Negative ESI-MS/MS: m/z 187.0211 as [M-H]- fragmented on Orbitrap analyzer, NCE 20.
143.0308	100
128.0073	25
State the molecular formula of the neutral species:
C8H6F2O3
2D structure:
COc1ccc(F)c(C(=O)O)c1F
Identify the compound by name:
2,6-Difluoro-3-methoxybenzoic acid
